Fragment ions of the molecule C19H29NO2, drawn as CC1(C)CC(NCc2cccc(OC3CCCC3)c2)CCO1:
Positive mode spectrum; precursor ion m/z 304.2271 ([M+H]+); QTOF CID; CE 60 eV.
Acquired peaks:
77.040 56
79.055 16
107.050 100
Collision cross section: 184.8
